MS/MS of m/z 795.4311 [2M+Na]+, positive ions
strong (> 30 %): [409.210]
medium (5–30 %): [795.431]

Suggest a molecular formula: C22H30N2O4. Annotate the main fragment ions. 409.210 C22H30N2NaO4+. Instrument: Bruker timsTOF Pro 2. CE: stepped 20/40/60 eV. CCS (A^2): 282.9.
